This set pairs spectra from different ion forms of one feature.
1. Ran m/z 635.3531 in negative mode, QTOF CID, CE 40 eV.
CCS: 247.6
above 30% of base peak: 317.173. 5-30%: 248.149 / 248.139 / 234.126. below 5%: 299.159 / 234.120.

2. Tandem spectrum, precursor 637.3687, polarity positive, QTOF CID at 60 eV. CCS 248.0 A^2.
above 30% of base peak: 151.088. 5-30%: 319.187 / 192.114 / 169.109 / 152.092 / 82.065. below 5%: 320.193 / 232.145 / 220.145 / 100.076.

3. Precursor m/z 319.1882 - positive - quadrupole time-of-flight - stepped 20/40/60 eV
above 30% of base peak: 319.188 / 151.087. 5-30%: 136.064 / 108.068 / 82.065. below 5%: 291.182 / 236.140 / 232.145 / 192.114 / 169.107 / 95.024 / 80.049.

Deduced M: 318.1802 from 635.3531 as [2M-H]-, 318.1807 from 637.3687 as [2M+H]+, 318.1809 from 319.1882 as [M+H]+.
- From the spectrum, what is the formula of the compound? C15H22N6O2
- Which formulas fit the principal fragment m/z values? from the [M+H]+ precursor, 192.114 C10H14N3O+; 151.087 C8H11N2O+; 108.068 C6H8N2+; 95.024 C4H3N2O+; 82.065 C5H8N+
- Which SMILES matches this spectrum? CC(C)(C)c1cc(C(=O)N2CCC(O)(Cn3ccnn3)C2)[nH]n1
- Name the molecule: 1-(3-tert-butyl-1H-pyrazole-5-carbonyl)-3-[(1H-1,2,3-triazol-1-yl)methyl]pyrrolidin-3-ol
